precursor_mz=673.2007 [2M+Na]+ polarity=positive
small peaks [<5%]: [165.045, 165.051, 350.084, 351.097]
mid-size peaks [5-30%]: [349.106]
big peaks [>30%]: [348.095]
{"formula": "C15H17F2N3OS", "precursor_ion": "C30H34F4N6NaO2S2+", "smiles": "Cc1cnc(CCNC(=O)NCCc2cc(F)cc(F)c2)s1", "name": "1-[2-(3,5-difluorophenyl)ethyl]-3-[2-(5-methyl-1,3-thiazol-2-yl)ethyl]urea", "instrument": "Bruker timsTOF Pro 2", "collision_energy": "40 eV", "ccs": "245.5"}
